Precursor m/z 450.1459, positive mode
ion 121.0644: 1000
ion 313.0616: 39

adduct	[M+H]+
neutral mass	449.1385
formula	C22H22F3N3O2S
precursor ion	C22H23F3N3O2S+
fragments	313.0616 C14H12F3N2OS+; 121.0644 C8H9O+
groups	amide, methoxy, nitrile, thioether, benzene ring, pyridine, trifluoromethyl
smiles	c1cc(CNC(=O)CSc2nc3c(c(C(F)(F)F)c2C#N)CCCCC3)ccc1OC
instrument	Orbitrap ID-X
collision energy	NCE 20
